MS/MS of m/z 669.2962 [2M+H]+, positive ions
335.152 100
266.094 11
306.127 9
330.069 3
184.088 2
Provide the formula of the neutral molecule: C18H23ClN2O2
Identify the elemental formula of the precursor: C36H47Cl2N4O4+
Compound: N-(3-chloro-2,6-diethylphenyl)-1-cyclopropyl-5-oxopyrrolidine-3-carboxamide
Deduced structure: CCc1ccc(Cl)c(CC)c1NC(=O)C1CC(=O)N(C2CC2)C1
Which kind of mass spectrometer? Bruker timsTOF Pro 2
Which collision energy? 40 eV
CCS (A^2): 245.6
